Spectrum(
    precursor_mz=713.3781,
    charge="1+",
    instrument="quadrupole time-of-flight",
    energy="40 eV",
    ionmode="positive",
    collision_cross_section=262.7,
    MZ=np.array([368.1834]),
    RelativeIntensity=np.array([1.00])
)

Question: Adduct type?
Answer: [2M+Na]+
Question: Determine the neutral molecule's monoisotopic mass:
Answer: 345.1940
Question: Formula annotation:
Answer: C20H27NO4
Question: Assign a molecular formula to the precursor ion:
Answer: C40H54N2NaO8+
Question: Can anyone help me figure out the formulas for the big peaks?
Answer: 368.1834 C20H27NNaO4+
